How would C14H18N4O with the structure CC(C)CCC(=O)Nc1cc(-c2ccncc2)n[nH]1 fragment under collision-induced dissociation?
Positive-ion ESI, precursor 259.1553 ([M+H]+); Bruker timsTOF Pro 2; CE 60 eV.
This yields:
79.041	100	C5H5N+
89.038	21
104.050	98
105.045	27
106.065	42
116.050	22
117.057	35
131.061	88
